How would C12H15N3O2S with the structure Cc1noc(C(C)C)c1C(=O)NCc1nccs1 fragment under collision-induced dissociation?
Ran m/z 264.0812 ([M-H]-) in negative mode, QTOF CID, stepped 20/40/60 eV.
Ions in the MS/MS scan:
(65.9986 7.5);
(83.0501 2.2);
(83.9915 52.3);
(108.0465 2.5);
(110.0608 4.2);
(124.0765 23.2);
(138.9965 24.1);
(166.0734 8.5);
(179.0820 65.1);
(207.0589 5.6);
(264.0809 100.0)
Collision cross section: 160.8
